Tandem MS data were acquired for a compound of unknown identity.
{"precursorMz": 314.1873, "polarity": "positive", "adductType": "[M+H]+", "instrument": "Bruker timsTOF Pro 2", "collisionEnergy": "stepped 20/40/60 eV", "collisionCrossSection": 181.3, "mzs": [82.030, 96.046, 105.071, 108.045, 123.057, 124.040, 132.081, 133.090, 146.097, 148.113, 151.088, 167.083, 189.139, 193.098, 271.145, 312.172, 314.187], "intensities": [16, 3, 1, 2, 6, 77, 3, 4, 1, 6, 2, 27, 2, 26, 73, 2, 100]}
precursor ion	C18H24N3O2+
fragments	271.145 C16H19N2O2+, 167.083 C8H11N2O2+, 124.040 C6H6NO2+
formula	C18H23N3O2
groups	amide, aniline nitrogen, benzene ring, piperazine
smiles	c1cc(C)c(N2CCN(C(=O)c3nc(C)oc3C)CC2)cc1C
name	1-(2,5-dimethyl-1,3-oxazole-4-carbonyl)-4-(2,5-dimethylphenyl)piperazine
